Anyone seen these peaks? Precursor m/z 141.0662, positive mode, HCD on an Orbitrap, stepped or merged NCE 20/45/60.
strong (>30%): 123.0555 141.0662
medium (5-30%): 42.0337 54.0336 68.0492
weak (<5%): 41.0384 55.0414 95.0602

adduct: [M+H]+
fragments: 123.0555 C6H7N2O+; 95.0602 C5H7N2+
formula: C6H8N2O2
groups: carboxylic acid; pyrazole
smiles: O=C(O)c1nn(C)cc1C
